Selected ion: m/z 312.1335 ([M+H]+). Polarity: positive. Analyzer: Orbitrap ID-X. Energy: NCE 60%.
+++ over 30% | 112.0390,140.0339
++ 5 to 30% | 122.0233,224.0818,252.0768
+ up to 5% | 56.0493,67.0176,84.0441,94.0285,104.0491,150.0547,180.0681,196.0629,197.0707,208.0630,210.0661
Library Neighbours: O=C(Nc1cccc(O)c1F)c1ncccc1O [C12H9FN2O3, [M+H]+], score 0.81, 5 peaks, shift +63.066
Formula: C17H17N3O3
Precursor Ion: C17H18N3O3+
Smiles: CC(C)Oc1ncccc1C(=O)Nc1ccc2c(c1)CC(=O)N2
